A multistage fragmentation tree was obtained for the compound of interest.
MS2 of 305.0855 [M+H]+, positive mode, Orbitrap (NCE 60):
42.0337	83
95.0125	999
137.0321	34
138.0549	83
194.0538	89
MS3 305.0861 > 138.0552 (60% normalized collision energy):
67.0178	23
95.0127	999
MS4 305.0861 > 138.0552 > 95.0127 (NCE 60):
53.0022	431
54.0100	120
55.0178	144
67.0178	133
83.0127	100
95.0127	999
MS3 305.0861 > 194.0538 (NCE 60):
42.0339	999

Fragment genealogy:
C11H12F3N4O3+ -(C4H4F3N3O)-> C7H8NO2+ -(C2H5N)-> C5H3O2+
C11H12F3N4O3+ -(C5H5NO2)-> C6H7F3N3O+
Q: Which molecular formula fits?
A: C11H11F3N4O3
Q: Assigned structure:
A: Cn1c(C(F)(F)F)nn(CCNC(=O)c2ccco2)c1=O
